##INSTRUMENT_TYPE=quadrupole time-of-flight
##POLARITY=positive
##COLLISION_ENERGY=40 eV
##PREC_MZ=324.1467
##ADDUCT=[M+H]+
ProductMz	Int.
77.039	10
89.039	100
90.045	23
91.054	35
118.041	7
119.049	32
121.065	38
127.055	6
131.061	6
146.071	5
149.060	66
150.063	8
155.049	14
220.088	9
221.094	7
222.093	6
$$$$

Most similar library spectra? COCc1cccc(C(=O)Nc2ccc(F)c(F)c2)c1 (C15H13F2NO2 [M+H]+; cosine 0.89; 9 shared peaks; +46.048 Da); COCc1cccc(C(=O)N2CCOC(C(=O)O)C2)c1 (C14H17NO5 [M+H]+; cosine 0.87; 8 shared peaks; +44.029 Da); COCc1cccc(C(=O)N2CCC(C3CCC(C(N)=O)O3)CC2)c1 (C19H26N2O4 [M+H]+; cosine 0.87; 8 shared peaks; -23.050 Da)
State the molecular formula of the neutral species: C17H17N5O2
What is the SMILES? COCc1cccc(C(=O)Nc2ccc(C)c(-n3cnnn3)c2)c1
Which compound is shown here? 3-(methoxymethyl)-N-[4-methyl-3-(1H-1,2,3,4-tetrazol-1-yl)phenyl]benzamide
